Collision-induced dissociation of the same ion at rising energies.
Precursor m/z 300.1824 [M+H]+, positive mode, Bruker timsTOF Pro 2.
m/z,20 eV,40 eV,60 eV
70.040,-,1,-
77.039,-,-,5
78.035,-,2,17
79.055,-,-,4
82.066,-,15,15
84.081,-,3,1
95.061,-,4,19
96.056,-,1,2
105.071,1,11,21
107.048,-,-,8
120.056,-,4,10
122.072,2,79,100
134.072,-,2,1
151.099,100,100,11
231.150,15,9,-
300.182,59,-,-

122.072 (C6H8N3+) becomes the base peak at high energy, while 151.099 (C7H11N4+) holds that role at low energy.
{"formula": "C16H21N5O", "smiles": "Cc1cccc(CNC(=O)CN2CCCC2c2nnc[nH]2)c1"}
